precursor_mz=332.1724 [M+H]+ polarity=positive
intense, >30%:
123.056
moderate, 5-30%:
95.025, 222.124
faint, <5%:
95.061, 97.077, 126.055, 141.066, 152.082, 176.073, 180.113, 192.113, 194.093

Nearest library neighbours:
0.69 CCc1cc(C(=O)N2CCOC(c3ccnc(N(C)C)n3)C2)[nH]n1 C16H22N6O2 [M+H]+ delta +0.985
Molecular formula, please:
C16H21N5O3
What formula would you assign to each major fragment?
222.124 C11H16N3O2+, 194.093 C9H12N3O2+, 123.056 C6H7N2O+, 97.077 C5H9N2+, 95.025 C4H3N2O+
Best-matching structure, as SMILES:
C(=O)(c1nccn1CC)N1CC(C)OC(c2nc(C3CC3)no2)C1
Instrument:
Bruker timsTOF Pro 2
Which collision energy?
40 eV
CCS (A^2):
173.8
